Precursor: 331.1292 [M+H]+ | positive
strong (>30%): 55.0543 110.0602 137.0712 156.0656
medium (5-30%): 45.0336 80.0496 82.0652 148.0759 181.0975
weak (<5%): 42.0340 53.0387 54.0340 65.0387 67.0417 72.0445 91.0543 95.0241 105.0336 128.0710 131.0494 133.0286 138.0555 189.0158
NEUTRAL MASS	330.1216
FORMULA	C17H18N2O5
SMILES	CCCc1nc(C(=O)N2CCOc3ccccc3C2C(=O)O)co1
INSTRUMENT	Orbitrap ID-X
COLLISION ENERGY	60% (normalized)
